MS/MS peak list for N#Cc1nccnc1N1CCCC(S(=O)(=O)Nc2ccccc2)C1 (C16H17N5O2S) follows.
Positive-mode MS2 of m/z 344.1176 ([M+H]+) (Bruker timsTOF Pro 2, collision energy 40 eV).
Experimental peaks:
[mz[187.099]=100 | mz[159.067]=58 | mz[133.051]=43 | mz[170.072]=30 | mz[93.057]=14 | mz[172.075]=13 | mz[160.088]=11 | mz[132.056]=11 | mz[171.070]=11 | mz[145.053]=9 | mz[143.060]=8 | mz[146.071]=7 | mz[158.073]=6 | mz[121.050]=6 | mz[131.035]=6 | mz[185.083]=5 | mz[147.069]=5 | mz[104.025]=4 | mz[186.091]=4 | mz[120.057]=3]
CCS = 176.2
